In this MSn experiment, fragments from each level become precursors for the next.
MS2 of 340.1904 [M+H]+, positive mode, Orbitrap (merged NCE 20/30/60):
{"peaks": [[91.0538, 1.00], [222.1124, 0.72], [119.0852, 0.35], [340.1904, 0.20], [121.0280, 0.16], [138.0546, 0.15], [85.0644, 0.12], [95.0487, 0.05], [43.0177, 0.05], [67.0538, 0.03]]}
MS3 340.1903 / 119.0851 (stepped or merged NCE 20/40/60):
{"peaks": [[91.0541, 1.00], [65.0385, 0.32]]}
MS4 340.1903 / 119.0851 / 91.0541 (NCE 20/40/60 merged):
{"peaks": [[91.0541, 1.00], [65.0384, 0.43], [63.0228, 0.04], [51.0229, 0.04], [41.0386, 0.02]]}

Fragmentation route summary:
C21H26NO3+, minus C12H15NO3 gives C9H11+, minus C2H4 gives C7H7+
Which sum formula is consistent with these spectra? C21H25NO3. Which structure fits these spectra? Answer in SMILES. CCC(NC(=O)c1ccc(OCC2CCCO2)cc1)c1ccccc1.
